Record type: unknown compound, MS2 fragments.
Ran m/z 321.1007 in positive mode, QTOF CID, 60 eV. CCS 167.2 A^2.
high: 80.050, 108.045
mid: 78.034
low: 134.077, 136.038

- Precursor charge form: [M+H]+
- Which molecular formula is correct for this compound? C16H17ClN2O3
- Canonical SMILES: CC(CNC(=O)Cn1ccccc1=O)Oc1ccc(Cl)cc1
